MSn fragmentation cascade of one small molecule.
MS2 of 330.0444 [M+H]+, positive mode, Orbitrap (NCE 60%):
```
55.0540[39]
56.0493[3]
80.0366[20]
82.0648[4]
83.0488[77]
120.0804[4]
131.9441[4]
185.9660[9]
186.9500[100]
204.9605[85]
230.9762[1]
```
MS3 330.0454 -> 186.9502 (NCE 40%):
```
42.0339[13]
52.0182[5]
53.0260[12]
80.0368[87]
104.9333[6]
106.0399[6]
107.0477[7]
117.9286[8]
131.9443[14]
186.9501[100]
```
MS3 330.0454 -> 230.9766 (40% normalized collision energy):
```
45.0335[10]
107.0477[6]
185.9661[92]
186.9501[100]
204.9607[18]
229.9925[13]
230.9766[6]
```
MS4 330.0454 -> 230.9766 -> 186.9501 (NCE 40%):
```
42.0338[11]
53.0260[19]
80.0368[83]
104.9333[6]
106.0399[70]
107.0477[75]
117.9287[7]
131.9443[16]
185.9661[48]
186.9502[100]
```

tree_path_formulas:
C12H17BrN3O3+ -(C7H13NO2)-> C5H4BrN2O+
C12H17BrN3O3+ -(C5H9NO)-> C7H8BrN2O2+ -(C2H4O)-> C5H4BrN2O+
Molecular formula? C12H16BrN3O3
2D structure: Cn1cc(Br)c(C(=O)N2CCOC3(CCOC3)C2)n1
